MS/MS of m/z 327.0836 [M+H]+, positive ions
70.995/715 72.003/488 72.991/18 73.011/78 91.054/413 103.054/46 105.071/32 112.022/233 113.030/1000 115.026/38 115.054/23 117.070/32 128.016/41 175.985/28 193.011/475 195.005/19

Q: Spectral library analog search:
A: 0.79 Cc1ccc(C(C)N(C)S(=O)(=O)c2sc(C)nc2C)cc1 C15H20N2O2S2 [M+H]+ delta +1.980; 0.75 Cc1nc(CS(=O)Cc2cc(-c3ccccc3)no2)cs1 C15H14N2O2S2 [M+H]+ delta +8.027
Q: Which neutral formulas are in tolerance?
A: C14H18N2O3S2 (+1.3 ppm), C13H14F4O5 (-4.3 ppm), C10H15F5O6 (-7.8 ppm), C18H14O6 (-8.3 ppm); 83 CHNOPSFCl formulas within 10 ppm
Q: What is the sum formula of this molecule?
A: C14H18N2O3S2
Q: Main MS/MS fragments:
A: 113.030 C5H7NS+, 112.022 C5H6NS+, 105.071 C8H9+, 103.054 C8H7+, 91.054 C7H7+
Q: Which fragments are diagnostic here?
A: 91.054 = benzyl/tropylium
Q: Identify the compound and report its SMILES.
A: Cc1nc(C)c(S(=O)(=O)NC(CO)Cc2ccccc2)s1
Q: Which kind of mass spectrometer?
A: Bruker timsTOF Pro 2
Q: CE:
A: 60 eV
Q: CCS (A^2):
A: 167.0
